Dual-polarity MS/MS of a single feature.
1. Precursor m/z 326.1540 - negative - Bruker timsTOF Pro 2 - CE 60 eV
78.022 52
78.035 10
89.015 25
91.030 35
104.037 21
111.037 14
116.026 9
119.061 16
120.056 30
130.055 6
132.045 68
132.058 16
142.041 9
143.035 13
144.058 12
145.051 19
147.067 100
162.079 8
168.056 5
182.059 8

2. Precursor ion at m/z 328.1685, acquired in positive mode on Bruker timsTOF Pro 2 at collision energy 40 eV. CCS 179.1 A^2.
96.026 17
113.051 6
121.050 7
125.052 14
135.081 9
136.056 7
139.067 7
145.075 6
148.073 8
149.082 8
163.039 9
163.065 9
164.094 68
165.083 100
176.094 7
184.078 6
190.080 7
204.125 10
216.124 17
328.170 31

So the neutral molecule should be 327.1613 from 326.1540 as [M-H]-; 327.1612 from 328.1685 as [M+H]+.
Give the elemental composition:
C16H18FN7
Product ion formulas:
from the [M-H]- precursor, 147.067 C7H7N4-, 132.058 C7H6N3-, 119.061 C7H7N2-, 91.030 C5H3N2-, 89.015 C5HN2-
Can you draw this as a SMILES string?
CCc1nnc2ccc(NC3CCN(c4ncccc4F)C3)nn12
